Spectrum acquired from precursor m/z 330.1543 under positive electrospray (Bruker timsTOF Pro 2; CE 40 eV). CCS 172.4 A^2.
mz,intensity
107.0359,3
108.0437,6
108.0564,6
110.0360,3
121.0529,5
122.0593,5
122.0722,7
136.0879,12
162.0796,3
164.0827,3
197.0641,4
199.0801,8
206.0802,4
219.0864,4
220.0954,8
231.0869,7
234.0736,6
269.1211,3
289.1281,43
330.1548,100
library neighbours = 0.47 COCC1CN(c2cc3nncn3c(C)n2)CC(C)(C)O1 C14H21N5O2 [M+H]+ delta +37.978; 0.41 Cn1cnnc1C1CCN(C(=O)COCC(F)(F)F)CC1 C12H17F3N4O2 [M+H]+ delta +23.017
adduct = [M+H]+
neutral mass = 329.1463
formula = C14H18F3N5O
smiles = Cc1nc(N2CC(C)(C)OC(C)(C(F)(F)F)C2)cc2nncn12
